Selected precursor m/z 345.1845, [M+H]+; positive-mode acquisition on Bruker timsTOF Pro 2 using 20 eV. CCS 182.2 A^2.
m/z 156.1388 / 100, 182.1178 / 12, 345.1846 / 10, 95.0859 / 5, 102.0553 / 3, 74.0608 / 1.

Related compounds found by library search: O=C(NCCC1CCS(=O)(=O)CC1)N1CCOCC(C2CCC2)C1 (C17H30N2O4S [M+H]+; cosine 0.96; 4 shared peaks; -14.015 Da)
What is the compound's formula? C16H28N2O4S
Fragment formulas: 182.1178 C10H16NO2+, 156.1388 C9H18NO+, 95.0859 C7H11+
Structure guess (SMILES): O=C(NCC1CCS(=O)(=O)CC1)N1CCOCC(C2CCC2)C1
